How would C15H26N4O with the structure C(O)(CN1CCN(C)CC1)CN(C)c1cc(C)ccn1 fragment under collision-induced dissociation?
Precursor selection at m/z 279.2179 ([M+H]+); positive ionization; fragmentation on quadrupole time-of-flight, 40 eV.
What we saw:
strong (>30%): 179.1188 [C10H15N2O+] 135.0921 [C8H11N2+]
medium (5-30%): 161.1078 [C10H13N2+] 149.1076 [C9H13N2+] 113.1079 [C6H13N2+] 92.0499 [C6H6N+]
weak (<5%): 147.0918 [C9H11N2+] 94.0655 [C6H8N+]
CCS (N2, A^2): 164.2
